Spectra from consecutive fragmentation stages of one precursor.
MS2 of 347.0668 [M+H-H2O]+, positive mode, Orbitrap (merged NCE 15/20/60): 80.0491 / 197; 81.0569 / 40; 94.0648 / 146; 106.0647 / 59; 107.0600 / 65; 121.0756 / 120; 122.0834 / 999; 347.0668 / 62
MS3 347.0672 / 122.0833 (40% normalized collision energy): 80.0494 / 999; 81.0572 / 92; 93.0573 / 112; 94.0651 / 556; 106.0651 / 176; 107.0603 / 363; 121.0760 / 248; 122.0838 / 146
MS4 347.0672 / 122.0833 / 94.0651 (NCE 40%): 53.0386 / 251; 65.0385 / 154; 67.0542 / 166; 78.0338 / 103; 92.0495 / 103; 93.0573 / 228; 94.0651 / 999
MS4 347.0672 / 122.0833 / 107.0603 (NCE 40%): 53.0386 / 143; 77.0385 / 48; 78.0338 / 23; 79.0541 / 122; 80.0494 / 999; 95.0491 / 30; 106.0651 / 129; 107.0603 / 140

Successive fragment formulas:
C14H14F3N2O3S+, minus C7H4F3O3S gives C7H10N2+, minus CH2N gives C6H8N+
C14H14F3N2O3S+, minus C7H4F3O3S gives C7H10N2+, minus CH3 gives C6H7N2+
{"formula": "C14H15F3N2O4S", "smiles": "N(CC(O)c1cccn1C)S(=O)(=O)c1ccc(OC(F)(F)F)cc1"}
